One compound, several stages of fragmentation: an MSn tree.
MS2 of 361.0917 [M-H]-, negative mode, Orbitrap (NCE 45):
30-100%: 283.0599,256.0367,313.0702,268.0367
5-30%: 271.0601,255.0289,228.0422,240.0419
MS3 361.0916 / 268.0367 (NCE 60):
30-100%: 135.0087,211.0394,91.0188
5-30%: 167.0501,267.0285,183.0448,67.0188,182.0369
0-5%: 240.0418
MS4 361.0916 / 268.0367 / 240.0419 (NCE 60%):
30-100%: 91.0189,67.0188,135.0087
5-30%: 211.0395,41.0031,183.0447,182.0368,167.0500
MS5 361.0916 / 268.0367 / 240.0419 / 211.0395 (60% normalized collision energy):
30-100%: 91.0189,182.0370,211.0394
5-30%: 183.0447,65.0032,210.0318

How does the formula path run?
C18H17O8-, minus C3H9O3 gives C15H8O5-, minus CO gives C14H8O4-, minus CHO gives C13H7O3-
{"formula": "C18H18O8", "np_class": "Polyketides > Xanthones", "smiles": "COc1cc(O)c(C(CO)C(O)CO)c2oc3cccc(O)c3c(=O)c12", "name": "Secosterigmatocystin"}
